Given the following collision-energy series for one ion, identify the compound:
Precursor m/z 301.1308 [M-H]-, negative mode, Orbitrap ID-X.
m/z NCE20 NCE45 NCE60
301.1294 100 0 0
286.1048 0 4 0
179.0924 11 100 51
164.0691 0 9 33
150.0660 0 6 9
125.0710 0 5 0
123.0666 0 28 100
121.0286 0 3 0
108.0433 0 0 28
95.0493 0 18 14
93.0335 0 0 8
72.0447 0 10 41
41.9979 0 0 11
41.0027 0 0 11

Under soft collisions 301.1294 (C15H17N4O3-) leads; under hard collisions 123.0666 (C5H7N4-) leads.
fragments: 179.0924 C8H11N4O-; 164.0691 C7H8N4O-; 123.0666 C5H7N4-; 108.0433 C4H4N4-; 95.0493 C6H7O-; 72.0447 C3H6NO-; 41.9979 CNO-; 41.0027 C2HO-
formula: C15H18N4O3
smiles: o1c(C)cc(C(=O)Nc2nn(C)c3c2CC(C)C(=O)N3)c1C
